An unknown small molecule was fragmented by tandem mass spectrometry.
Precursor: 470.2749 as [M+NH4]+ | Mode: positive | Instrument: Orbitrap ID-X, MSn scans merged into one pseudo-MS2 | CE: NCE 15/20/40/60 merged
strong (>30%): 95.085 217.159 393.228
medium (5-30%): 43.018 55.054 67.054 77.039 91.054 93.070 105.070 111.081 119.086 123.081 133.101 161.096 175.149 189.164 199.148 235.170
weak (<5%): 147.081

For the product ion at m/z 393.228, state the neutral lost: C2H7NO2. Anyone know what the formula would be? C24H36O8. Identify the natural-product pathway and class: Terpenoids; Sesquiterpenoids. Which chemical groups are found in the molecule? ester; ketone; alcohol. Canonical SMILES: CC(=O)OC(C)C(C)(O)C(=O)OC1CCC2(C)CC(=O)C(=C(C)C)CC2C1(C)OC(C)=O.
